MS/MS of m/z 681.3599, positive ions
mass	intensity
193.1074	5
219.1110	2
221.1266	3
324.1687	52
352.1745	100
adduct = [2M+Na]+
neutral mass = 329.1852
formula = C17H23N5O2
fragments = 352.1745 C17H23N5NaO2+
smiles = CC(C)(O)C1CN(C(=O)CCCn2nnc(-c3ccccc3)n2)C1
name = 1-[3-(2-hydroxypropan-2-yl)azetidin-1-yl]-4-(5-phenyl-2H-1,2,3,4-tetrazol-2-yl)butan-1-one
instrument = Bruker timsTOF Pro 2
collision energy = 40 eV
ccs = 258.0
